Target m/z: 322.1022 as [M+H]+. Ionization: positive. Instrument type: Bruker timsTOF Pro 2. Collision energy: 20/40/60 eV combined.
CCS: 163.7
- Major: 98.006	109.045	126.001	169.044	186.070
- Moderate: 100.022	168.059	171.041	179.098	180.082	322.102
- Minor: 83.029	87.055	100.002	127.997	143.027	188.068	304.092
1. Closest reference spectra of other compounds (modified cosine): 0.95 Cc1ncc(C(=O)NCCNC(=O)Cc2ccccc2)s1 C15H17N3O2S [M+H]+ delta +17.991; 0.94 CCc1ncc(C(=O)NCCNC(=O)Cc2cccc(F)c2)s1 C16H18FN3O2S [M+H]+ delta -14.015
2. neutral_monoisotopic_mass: 321.0947
3. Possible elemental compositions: C9H15F4N3O5 (+0.4 ppm), C15H16FN3O2S (+0.6 ppm), C9H16ClN7O4 (-1.0 ppm), C11H19ClF3NO4 (-1.7 ppm), C13H21FNO3PS (-4.5 ppm); 61 CHNOPSFCl formulas within 10 ppm
4. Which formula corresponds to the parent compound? C15H16FN3O2S
5. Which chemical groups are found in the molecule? amide, benzene ring, thiazole, aryl fluoride
6. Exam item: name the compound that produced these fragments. 2-(4-fluorophenyl)-N-{2-[(2-methyl-1,3-thiazol-5-yl)formamido]ethyl}acetamide
7. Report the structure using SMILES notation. Cc1ncc(C(=O)NCCNC(=O)Cc2ccc(F)cc2)s1
